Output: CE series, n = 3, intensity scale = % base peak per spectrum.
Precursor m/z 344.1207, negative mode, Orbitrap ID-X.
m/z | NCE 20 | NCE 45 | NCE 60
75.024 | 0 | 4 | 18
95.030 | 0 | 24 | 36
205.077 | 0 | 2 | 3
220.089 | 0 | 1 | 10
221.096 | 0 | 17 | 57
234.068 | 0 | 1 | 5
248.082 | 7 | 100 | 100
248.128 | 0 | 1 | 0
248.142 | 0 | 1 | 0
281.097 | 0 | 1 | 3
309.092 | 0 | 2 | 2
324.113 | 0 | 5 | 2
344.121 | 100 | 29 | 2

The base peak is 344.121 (C21H15FN3O-) when the collision energy is low and 248.082 (C15H10N3O-) when it is high.
Adduct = [M-H]-
Fragments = 248.082 C15H10N3O-, 220.089 C14H10N3-, 95.030 C6H4F-, 75.024 C6H3-
Formula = C21H16FN3O
Smiles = Cc1cc(-c2nc3ccccc3[nH]2)ccc1NC(=O)c1ccccc1F
Name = N-[4-(1H-benzimidazol-2-yl)-2-methylphenyl]-2-fluorobenzamide
